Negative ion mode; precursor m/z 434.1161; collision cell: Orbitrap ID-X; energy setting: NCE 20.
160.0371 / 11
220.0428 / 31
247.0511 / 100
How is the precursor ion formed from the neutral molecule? [M-H]-
Composition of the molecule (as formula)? C21H20F3N3O2S
Identify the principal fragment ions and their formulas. 220.0428 C11H10NO2S-
Which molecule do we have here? 2-(3-ethyl-4-oxo-2-{[3-(trifluoromethyl)phenyl]imino}-1,3-thiazolidin-5-yl)-N-(3-methylphenyl)acetamide
Please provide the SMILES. CCN1C(=O)C(CC(=O)Nc2cccc(C)c2)SC1=Nc1cccc(C(F)(F)F)c1
